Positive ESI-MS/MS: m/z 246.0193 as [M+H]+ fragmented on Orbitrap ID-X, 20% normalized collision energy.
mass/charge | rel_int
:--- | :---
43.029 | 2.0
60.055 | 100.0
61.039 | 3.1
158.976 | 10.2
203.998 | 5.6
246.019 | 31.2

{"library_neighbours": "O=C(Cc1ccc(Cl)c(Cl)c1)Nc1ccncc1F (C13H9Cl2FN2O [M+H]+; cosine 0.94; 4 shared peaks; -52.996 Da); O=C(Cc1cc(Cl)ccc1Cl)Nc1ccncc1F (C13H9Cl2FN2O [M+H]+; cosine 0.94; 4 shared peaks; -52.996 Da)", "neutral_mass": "245.0123", "candidate_formulas": "C8H3N7OS (+0.2 ppm), C8H9ClN3O2P (-0.3 ppm), C9H9Cl2N3O (-1.0 ppm), C7H13ClFNOS2 (+3.7 ppm), C13H5F2NS (+3.9 ppm); 13 CHNOPSFCl formulas within 5 ppm", "formula": "C9H9Cl2N3O", "precursor_ion": "C9H10Cl2N3O+", "fragments": "158.976 C7H5Cl2+, 60.055 CH6N3+", "smiles": "NC(N)=NC(=O)Cc1c(Cl)cccc1Cl", "name": "guanfacine"}
